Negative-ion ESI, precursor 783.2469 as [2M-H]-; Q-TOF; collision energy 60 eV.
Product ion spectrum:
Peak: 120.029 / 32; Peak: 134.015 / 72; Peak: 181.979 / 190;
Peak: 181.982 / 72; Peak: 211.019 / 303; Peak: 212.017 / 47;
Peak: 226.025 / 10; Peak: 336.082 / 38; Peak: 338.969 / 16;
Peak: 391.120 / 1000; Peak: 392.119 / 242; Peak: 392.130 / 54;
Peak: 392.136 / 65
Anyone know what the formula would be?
C16H20N6O4S
Which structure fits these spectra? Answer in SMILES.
CCc1noc2ncc(S(=O)(=O)NC3CCCn4nc(COC)nc43)cc12
